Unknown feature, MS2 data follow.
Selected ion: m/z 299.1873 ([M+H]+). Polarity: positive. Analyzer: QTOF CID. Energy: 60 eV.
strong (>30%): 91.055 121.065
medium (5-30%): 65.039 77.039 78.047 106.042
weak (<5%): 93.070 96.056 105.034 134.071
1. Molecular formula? C17H22N4O
2. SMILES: COc1cccc(CN2CCC(Nc3ncccn3)CC2)c1
